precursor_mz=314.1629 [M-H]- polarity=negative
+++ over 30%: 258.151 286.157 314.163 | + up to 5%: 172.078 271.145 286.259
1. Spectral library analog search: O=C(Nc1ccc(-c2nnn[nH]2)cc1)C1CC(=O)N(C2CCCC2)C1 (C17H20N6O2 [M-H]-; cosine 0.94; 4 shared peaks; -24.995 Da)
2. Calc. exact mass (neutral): 315.1695
3. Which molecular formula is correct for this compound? C16H21N5O2
4. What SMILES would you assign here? CCC(OC1CCCC1)C(=O)Nc1ccc(-c2nnn[nH]2)cc1
5. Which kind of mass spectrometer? Bruker timsTOF Pro 2
6. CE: 20 eV
7. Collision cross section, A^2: 190.8
